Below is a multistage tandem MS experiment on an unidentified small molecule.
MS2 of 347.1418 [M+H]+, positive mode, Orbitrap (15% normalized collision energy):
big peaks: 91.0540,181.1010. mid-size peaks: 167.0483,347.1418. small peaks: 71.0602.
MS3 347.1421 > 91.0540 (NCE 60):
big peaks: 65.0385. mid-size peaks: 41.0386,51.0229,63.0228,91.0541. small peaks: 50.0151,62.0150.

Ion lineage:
C18H23N2O3S+ -(C11H16N2O3S)-> C7H7+
What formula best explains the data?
C18H22N2O3S
Tentative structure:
CN(Cc1ccccc1)C(=O)CN(Cc1ccccc1)S(C)(=O)=O
